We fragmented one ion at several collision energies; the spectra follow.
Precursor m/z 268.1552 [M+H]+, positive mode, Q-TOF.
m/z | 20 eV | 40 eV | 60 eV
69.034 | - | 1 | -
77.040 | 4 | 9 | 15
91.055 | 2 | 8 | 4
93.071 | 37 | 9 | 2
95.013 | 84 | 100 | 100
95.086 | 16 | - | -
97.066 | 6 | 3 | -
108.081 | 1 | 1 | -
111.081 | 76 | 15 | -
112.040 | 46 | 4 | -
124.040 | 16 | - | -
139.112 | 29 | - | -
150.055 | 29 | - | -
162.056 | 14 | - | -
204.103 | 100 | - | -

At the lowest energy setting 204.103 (C12H14NO2+) is the base peak; at the highest, 95.013 (C5H3O2+) is.
FRAGMENTS	204.103 C12H14NO2+; 162.056 C9H8NO2+; 150.055 C8H8NO2+; 139.112 C9H15O+; 124.040 C6H6NO2+; 112.040 C5H6NO2+; 111.081 C7H11O+; 95.086 C7H11+
FORMULA	C14H21NO4
SMILES	CCOC1CC(O)(CNC(=O)c2ccco2)C1(C)C
